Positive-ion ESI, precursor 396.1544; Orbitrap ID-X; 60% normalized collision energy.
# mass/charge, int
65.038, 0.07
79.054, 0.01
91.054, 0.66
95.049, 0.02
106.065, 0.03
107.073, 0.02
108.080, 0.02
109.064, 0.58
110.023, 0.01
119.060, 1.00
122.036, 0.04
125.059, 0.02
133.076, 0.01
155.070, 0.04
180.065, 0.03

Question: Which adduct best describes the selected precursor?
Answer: [M+H]+
Question: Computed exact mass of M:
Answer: 395.1481
Question: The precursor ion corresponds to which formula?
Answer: C21H22N3O5+
Question: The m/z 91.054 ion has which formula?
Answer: C7H7+
Question: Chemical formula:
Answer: C21H21N3O5
Question: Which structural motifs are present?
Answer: amide, methoxy, benzene ring
Question: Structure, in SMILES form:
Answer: COc1cc(NC(=O)c2nn(-c3ccc(C)cc3)c(=O)cc2OC)cc(OC)c1
